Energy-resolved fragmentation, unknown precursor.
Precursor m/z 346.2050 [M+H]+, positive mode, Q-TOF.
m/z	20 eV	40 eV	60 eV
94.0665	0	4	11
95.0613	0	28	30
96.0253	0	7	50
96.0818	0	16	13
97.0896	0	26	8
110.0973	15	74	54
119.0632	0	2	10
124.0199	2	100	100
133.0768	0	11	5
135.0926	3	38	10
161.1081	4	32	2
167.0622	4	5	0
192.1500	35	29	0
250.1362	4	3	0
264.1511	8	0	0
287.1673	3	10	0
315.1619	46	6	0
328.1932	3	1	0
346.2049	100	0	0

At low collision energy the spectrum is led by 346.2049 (C18H25FN5O+); at high energy, 124.0199 (C6H3FNO+) takes over.
{"fragments": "315.1619 C17H20FN4O+, 192.1500 C11H18N3+, 124.0199 C6H3FNO+, 110.0973 C7H12N+, 97.0896 C6H11N+, 96.0818 C6H10N+, 96.0253 C5H3FN+", "formula": "C18H24FN5O", "smiles": "CN(CC1CCCN(C)C1c1ccnn1C)C(=O)c1ccncc1F"}
